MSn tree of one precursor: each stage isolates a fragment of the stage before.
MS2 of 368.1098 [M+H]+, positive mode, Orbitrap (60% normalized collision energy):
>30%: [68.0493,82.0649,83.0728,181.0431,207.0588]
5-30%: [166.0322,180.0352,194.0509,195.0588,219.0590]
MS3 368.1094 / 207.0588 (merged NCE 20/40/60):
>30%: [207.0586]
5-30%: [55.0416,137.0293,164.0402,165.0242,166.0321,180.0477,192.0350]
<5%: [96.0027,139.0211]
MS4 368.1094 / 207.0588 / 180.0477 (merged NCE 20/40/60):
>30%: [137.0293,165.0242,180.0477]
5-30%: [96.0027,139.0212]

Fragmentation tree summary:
C16H22N3O3S2+, minus C6H11NO2S gives C10H11N2OS+, minus CHN gives C9H10NOS+
FORMULA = C16H21N3O3S2
SMILES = COc1ccc2sc(N3CCCN(S(=O)(=O)C4CC4)CC3)nc2c1
